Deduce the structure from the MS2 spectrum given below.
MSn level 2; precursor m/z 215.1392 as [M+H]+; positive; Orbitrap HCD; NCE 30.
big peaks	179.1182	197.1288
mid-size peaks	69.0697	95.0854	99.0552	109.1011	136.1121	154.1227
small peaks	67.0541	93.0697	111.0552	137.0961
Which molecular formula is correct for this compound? C10H18N2O3. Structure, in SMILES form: CC1NC(=O)NC1CCCCCC(=O)O. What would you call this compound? d-Desthiobiotin.
